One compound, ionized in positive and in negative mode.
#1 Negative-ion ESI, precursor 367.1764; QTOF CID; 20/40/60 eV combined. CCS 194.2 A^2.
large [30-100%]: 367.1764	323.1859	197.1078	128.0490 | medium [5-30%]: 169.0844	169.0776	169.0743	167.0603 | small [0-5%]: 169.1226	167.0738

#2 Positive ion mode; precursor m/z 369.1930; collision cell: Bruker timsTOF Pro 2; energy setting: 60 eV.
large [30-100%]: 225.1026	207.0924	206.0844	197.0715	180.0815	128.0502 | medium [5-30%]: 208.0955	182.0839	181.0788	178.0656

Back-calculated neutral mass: 368.1837 from 367.1764 as [M-H]-; 368.1857 from 369.1930 as [M+H]+.
Q: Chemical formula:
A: C20H24N4O3
Q: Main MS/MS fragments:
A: from the [M+H]+ precursor, 225.1026 C14H13N2O+, 207.0924 C14H11N2+, 206.0844 C14H10N2+, 180.0815 C13H10N+, 128.0502 C9H6N+
Q: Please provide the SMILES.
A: N1(c2nc3ccccc3cc2C(=O)NCCCN2CCOC2=O)CCCC1
